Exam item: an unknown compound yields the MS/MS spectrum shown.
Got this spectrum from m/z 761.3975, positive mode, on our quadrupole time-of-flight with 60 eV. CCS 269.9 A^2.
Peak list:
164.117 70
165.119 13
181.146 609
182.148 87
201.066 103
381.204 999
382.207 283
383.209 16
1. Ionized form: [2M+H]+
2. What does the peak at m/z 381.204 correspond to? C20H25N6O2+
3. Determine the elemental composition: C20H24N6O2
4. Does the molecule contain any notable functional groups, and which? amide, methoxy, benzene ring, piperidine, pyrazole
5. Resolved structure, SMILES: CCn1cnnc1C1CCCN(C(=O)c2cc(-c3ccc(OC)cc3)n[nH]2)C1
